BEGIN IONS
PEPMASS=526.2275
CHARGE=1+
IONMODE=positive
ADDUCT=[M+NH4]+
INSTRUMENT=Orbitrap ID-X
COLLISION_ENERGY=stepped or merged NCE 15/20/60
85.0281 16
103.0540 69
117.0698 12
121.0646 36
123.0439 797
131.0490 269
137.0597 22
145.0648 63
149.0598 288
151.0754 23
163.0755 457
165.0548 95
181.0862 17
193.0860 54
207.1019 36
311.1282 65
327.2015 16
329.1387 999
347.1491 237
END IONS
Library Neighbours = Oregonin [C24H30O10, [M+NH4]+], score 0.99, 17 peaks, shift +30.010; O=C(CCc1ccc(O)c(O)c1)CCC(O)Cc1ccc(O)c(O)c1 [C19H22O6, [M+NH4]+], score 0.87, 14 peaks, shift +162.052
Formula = C25H32O11
Fragments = 329.1387 C19H21O5+; 163.0755 C10H11O2+; 123.0439 C7H7O2+
Class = Diarylheptanoids / Linear diarylheptanoids
Np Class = Shikimates and Phenylpropanoids / Diarylheptanoids / Linear diarylheptanoids
Groups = ketone; phenol; alcohol; glycoside; benzene ring
Smiles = O=C(CCc1ccc(O)c(O)c1)CC(CCc1ccc(O)c(O)c1)OC1OC(CO)C(O)C(O)C1O
Name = Hirsutanonol5-O-glucoside
